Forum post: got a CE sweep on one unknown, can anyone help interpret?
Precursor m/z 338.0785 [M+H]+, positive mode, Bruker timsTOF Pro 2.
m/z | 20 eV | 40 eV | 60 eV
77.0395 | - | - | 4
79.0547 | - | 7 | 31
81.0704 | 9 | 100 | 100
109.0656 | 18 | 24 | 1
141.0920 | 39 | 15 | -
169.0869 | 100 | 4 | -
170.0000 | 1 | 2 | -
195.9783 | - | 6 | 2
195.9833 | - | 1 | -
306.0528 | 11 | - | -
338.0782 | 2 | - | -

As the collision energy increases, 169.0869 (C9H13O3+) gives way to 81.0704 (C6H9+) as the dominant ion.
Question: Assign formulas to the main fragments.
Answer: 306.0528 C11H11F3N3O2S+; 169.0869 C9H13O3+; 141.0920 C8H13O2+; 81.0704 C6H9+; 79.0547 C6H7+
Question: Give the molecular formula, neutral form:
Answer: C12H14F3N3O3S
Question: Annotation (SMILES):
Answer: COC(=O)C1CCCC(C(=O)Nc2nnc(C(F)(F)F)s2)C1
Question: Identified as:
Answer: methyl 3-{[5-(trifluoromethyl)-1,3,4-thiadiazol-2-yl]carbamoyl}cyclohexane-1-carboxylate
